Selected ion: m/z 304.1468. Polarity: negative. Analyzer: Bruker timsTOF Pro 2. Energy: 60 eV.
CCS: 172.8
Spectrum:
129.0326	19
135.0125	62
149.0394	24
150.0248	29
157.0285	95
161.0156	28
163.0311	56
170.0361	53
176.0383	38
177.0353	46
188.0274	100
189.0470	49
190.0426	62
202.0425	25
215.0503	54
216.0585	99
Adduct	[M-H]-
Precursor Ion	C16H19FN3O2-
Formula	C16H20FN3O2
Rdbe	8
Smiles	CCCC1(Nc2ncnc3c(F)c(OC)ccc23)CCOC1
